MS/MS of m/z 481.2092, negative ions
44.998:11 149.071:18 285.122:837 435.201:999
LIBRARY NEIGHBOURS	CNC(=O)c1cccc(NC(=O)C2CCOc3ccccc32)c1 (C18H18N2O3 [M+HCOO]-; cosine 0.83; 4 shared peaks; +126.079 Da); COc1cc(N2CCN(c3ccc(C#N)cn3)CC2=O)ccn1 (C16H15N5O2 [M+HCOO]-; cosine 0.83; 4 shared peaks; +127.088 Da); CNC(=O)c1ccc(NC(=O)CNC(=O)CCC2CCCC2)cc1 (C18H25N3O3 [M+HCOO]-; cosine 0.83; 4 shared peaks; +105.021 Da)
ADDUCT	[M+HCOO]-
CANDIDATE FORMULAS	C24H28N4O4 (-0.1 ppm), C15H30FN8O4P (-0.4 ppm), C18H35F3O6S (+0.8 ppm), C22H33N2O5P (-3.9 ppm); 70 CHNOPSFCl formulas within 5 ppm
FORMULA	C24H28N4O4
SMILES	CC(=O)Nc1cccc(NC(=O)C2CCC(C(=O)Nc3cccc(NC(C)=O)c3)CC2)c1
INSTRUMENT	Orbitrap ID-X
COLLISION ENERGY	NCE 20
